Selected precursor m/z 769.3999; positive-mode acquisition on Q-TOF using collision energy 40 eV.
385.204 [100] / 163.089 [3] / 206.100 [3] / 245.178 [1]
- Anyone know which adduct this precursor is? [2M+H]+
- Neutral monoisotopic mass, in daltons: 384.1962
- Best-fit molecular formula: C21H25FN4O2
- Fragment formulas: 385.204 C21H26FN4O2+
- Unsaturation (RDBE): 11
- Top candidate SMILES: CC1CCc2n[nH]c(C(=O)NC3CCN(C(=O)c4ccccc4F)CC3)c2C1
